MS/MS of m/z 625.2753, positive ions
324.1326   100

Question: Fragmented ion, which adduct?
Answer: [2M+Na]+
Question: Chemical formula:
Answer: C16H19N3O3
Question: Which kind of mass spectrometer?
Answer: Bruker timsTOF Pro 2
Question: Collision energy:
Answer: 60 eV
Question: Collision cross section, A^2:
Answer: 244.8
